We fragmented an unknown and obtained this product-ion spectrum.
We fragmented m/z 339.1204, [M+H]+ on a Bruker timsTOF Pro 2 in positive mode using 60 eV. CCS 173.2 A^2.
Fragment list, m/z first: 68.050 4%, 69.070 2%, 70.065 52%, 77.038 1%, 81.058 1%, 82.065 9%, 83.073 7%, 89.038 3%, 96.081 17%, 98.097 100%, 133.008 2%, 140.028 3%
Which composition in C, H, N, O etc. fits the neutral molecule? C16H22N2O2S2. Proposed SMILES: CCN(C1CCN(C)CC1)S(=O)(=O)c1csc2ccccc12.
